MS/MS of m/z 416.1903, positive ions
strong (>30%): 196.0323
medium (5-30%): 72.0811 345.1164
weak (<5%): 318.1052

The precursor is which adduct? [M+H]+. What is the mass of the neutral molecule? 415.1820. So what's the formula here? C21H23F2N5O2. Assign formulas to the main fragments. 345.1164 C17H15F2N4O2+; 196.0323 C8H4F2N3O+; 72.0811 C4H10N+. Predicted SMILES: COc1cccc(C(CNC(=O)c2ccc3nnc(C(F)F)n3c2)N2CCCC2)c1. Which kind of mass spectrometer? Bruker timsTOF Pro 2. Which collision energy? 40 eV. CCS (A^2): 202.1.
